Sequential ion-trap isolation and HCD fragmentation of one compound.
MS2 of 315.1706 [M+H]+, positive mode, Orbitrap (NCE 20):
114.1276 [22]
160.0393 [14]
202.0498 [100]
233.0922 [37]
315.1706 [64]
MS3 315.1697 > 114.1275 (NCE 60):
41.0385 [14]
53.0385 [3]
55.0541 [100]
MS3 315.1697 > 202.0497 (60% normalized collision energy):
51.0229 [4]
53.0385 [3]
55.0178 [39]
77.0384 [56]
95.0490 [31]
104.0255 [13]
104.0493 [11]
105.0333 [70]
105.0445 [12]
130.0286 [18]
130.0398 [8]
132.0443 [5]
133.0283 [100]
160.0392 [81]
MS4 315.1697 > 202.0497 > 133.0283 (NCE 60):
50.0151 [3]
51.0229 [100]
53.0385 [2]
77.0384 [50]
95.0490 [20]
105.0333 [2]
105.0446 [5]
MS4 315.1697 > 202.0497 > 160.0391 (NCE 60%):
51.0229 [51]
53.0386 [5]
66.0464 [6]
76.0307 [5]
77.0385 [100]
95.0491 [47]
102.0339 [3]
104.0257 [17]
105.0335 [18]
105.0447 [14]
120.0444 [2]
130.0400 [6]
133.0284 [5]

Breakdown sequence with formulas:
C18H23N2O3+ -(C11H7NO3)-> C7H16N+
C18H23N2O3+ -(C7H15N)-> C11H8NO3+ -(C3H3NO)-> C8H5O2+
C18H23N2O3+ -(C7H15N)-> C11H8NO3+ -(C2H2O)-> C9H6NO2+
- Which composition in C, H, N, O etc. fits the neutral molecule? C18H22N2O3
- Proposed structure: CN(C(=O)CCN1C(=O)c2ccccc2C1=O)C1CCCCC1
